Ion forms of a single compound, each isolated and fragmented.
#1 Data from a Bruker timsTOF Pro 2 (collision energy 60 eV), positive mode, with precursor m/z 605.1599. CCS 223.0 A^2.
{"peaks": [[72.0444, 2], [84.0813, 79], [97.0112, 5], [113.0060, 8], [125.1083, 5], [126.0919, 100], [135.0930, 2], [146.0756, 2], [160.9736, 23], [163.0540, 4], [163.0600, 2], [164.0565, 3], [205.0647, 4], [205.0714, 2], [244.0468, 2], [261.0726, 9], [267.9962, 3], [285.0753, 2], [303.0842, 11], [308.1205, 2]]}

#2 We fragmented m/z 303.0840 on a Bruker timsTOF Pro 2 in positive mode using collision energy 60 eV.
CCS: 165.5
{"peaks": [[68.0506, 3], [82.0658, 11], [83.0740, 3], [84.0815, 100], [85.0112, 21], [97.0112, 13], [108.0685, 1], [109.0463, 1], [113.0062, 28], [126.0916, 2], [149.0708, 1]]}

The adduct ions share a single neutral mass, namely 302.0763 from 605.1599 as [2M+H]+, 302.0767 from 303.0840 as [M+H]+.
Question: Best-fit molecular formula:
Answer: C12H18N2O3S2
Question: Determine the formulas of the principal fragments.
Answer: from the [M+H]+ precursor, 97.0112 C5H5S+, 85.0112 C4H5S+, 84.0815 C5H10N+, 82.0658 C5H8N+
Question: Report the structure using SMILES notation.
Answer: CC(=O)N1CCC(NS(=O)(=O)c2ccc(C)s2)CC1
